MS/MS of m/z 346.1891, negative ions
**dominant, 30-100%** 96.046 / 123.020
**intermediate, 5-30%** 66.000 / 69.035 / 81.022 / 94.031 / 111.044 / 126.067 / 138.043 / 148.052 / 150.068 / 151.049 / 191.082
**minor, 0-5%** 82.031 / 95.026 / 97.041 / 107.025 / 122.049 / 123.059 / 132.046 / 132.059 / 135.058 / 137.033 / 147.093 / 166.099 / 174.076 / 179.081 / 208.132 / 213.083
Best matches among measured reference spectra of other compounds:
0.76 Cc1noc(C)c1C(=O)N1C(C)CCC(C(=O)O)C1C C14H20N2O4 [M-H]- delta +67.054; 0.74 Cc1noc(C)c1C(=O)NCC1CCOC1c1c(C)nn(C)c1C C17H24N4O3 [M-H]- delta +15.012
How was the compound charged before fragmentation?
[M-H]-
From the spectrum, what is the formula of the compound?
C17H25N5O3
DBE:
8
Substructures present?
amide
Structure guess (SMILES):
Cc1noc(C)c1C(=O)NC1CCCCC1Cc1nn(C)c(=O)n1C
Which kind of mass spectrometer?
Bruker timsTOF Pro 2
CE:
60 eV
Collision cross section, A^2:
186.5
